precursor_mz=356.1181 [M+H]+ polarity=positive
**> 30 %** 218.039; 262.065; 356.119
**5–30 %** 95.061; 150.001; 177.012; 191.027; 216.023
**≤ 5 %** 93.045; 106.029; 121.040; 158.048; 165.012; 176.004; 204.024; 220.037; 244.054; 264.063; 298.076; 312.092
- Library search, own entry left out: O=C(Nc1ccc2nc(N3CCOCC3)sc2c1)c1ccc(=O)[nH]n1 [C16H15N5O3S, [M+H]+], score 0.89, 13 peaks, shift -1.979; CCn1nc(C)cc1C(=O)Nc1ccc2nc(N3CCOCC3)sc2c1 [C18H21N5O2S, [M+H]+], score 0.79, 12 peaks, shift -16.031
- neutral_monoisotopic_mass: 355.1103
- Formula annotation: C17H17N5O2S
- functional_groups: amide, benzene ring, morpholine, thiazole
- Title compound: 5-methyl-N-[2-(morpholin-4-yl)-1,3-benzothiazol-6-yl]pyrazine-2-carboxamide
- Annotated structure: Cc1cnc(C(=O)Nc2ccc3nc(N4CCOCC4)sc3c2)cn1
- MS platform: Bruker timsTOF Pro 2
- CE: 20/40/60 eV combined
- Collision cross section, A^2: 190.5
